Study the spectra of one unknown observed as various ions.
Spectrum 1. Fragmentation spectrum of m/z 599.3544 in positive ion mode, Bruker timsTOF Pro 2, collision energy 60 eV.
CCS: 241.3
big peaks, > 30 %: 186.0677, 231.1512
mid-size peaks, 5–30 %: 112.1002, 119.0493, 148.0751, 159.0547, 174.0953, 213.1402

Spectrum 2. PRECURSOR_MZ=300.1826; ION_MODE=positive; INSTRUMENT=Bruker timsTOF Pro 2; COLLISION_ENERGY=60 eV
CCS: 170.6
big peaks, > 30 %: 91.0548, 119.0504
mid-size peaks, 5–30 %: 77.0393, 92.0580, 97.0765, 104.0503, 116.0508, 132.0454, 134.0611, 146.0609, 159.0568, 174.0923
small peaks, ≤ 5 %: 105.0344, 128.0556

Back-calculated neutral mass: 299.1736 from 599.3544 as [2M+H]+; 299.1753 from 300.1826 as [M+H]+.
formula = C16H21N5O
fragments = from the [M+H]+ precursor, 146.0609 C9H8NO+, 132.0454 C8H6NO+, 119.0504 C8H7O+, 116.0508 C8H6N+, 91.0548 C7H7+
smiles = CC1CN(C(=O)c2ccccc2Cn2cncn2)CC(C)N1
